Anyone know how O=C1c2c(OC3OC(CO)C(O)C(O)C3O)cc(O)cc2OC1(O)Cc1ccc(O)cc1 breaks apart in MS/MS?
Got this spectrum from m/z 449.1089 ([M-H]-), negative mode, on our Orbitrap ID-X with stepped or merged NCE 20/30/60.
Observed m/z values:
57.0342 <0.114>
103.0035 <0.123>
125.0241 <1.000>
151.0033 <0.270>
259.0598 <0.635>
269.0441 <0.554>
287.0545 <0.573>
449.1071 <0.423>
